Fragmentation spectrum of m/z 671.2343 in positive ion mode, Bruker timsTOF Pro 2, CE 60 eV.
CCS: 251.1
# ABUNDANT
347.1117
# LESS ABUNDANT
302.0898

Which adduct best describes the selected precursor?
[2M+Na]+
From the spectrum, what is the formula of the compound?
C17H16N4O3
Substructures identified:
amide, benzene ring, imidazole
Proposed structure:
NC(=O)C(NC(=O)Cn1c(=O)[nH]c2ccccc21)c1ccccc1
